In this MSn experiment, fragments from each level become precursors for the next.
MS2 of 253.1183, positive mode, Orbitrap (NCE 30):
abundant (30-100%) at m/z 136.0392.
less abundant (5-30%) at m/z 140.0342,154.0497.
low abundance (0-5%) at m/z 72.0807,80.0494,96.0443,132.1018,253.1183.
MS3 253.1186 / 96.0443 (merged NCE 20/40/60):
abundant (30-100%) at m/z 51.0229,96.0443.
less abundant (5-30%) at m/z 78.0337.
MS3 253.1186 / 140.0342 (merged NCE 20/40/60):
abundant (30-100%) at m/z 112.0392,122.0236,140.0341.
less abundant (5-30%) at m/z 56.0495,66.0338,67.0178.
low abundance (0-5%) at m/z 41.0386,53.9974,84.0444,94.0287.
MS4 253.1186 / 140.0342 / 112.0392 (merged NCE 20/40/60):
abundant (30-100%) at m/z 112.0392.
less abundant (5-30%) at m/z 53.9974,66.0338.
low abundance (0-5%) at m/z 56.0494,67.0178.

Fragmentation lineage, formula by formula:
C12H17N2O4+, minus C7H11NO3 gives C5H6NO+
Adduct: [M+H]+
Formula: C12H16N2O4
Smiles: c1cnc(OC)c(C(=O)N(CCC)CC(=O)O)c1
